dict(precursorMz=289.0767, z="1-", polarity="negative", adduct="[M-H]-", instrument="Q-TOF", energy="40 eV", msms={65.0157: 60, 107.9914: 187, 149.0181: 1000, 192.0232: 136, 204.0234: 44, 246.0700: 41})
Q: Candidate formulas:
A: C13H14N4O2S (+0.8 ppm), C12H16ClFN2O3 (+2.2 ppm), C10H21ClFO4P (-3.5 ppm), C10H13ClF2N6 (-6.4 ppm), C15H12F2N2O2 (-9.3 ppm); 48 CHNOPSFCl formulas within 10 ppm
Q: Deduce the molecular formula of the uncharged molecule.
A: C13H14N4O2S
Q: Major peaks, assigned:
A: 246.0700 C12H12N3OS-, 204.0234 C9H6N3OS-, 192.0232 C8H6N3OS-, 149.0181 C7H5N2S-, 65.0157 C3HN2-
Q: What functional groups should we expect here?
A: amide, pyrrolidine, thiophene, pyrazole
Q: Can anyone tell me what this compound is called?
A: 1-[3-(thiophen-2-yl)-1H-pyrazole-5-carbonyl]pyrrolidine-3-carboxamide
Q: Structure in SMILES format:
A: NC(=O)C1CCN(C(=O)c2cc(-c3cccs3)[nH]n2)C1
